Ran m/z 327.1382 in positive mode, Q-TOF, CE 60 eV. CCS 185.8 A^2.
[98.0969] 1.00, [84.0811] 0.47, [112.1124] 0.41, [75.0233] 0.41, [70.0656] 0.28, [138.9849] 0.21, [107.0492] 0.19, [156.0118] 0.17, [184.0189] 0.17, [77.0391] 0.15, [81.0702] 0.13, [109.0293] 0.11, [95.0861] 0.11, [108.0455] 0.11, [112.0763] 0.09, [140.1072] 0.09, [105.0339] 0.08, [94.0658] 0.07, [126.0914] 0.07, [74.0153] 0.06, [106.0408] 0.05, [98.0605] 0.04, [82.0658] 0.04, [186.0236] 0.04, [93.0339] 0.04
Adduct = [M+H]+
Neutral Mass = 326.1300
Formula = C15H22N2O4S
Fragments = 112.1124 C7H14N+, 98.0969 C6H12N+, 84.0811 C5H10N+
Rdbe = 6
Groups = amide, sulfonamide, benzene ring, piperidine
Smiles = CC1CCCC(C)N1C(=O)COc1ccc(S(N)(=O)=O)cc1
